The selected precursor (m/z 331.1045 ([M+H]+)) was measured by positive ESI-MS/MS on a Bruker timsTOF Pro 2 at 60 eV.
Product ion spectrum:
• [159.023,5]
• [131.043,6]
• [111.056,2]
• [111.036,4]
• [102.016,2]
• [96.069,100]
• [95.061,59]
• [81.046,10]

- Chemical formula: C13H16F2N4O2S
- What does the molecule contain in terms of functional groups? sulfonamide; pyridine; pyrazole; aryl fluoride
- SMILES: C(C)(C)n1nc(C)c(S(=O)(=O)Nc2cc(F)nc(F)c2)c1C
